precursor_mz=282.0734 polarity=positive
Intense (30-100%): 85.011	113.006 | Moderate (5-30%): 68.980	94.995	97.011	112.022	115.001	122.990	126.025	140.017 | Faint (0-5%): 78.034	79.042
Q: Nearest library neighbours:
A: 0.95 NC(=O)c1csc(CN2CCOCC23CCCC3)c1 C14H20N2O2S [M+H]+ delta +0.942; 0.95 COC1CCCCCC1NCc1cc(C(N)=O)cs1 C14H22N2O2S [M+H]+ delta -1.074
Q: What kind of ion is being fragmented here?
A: [M+H]+
Q: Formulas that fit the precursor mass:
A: C9H16NO7P (-1.1 ppm), C12H15N3OS2 (+1.7 ppm), C17H12FNS (-4.7 ppm), C12H12FN3O2S (+9.6 ppm); 43 CHNOPSFCl formulas within 10 ppm
Q: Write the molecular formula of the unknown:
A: C12H15N3OS2
Q: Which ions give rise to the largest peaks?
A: 140.017 C6H6NOS+, 122.990 C6H3OS+, 113.006 C5H5OS+, 112.022 C5H6NS+, 97.011 C5H5S+, 94.995 C5H3S+, 85.011 C4H5S+, 68.980 C3HS+
Q: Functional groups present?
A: amide, thiophene, thiazole
Q: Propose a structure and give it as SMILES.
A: CCCc1cnc(NCc2cc(C(N)=O)cs2)s1
Q: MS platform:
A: Bruker timsTOF Pro 2
Q: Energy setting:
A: 60 eV
Q: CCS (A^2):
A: 166.9
